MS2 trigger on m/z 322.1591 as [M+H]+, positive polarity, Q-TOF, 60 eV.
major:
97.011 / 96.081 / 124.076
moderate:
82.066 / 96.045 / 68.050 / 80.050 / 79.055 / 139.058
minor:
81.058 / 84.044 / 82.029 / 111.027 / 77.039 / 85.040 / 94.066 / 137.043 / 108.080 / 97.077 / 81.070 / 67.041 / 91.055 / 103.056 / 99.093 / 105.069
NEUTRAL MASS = 321.1511
PRECURSOR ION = C16H24N3O2S+
FRAGMENTS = 124.076 C7H10NO+; 97.011 C5H5S+; 96.081 C6H10N+; 96.045 C5H6NO+; 82.066 C5H8N+
FORMULA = C16H23N3O2S
RDBE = 7
GROUPS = lactam, urea, thiophene
SMILES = CC(CNC(=O)NC1CC(=O)N(C2CC2)C1)Cc1cccs1
